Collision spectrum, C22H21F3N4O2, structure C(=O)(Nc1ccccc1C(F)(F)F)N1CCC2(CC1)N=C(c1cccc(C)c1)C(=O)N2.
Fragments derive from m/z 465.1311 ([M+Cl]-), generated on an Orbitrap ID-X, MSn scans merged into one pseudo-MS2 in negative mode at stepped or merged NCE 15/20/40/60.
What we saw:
peak_mz,height,annotation
242.130,100,C14H16N3O-
198.080,40,
429.155,15,C22H20F3N4O2-
41.998,4,CNO-
116.051,4,C8H6N-
186.080,3,
213.091,3,
40.019,2,C2H2N-
52.019,2,C3H2N-
185.072,2,C11H9N2O-
